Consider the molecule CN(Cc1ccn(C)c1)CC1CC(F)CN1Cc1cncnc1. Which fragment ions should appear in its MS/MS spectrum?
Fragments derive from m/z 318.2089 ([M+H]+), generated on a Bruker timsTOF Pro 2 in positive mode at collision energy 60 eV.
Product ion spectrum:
strong (>30%): 94.0657
medium (5-30%): 93.0578 78.0345
